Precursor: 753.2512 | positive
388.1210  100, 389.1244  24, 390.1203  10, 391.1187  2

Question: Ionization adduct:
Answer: [2M+Na]+
Question: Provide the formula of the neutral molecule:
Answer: C19H19N5OS
Question: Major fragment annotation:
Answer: 388.1210 C19H19N5NaOS+
Question: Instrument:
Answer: Bruker timsTOF Pro 2
Question: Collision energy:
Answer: 40 eV
Question: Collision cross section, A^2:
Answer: 261.7
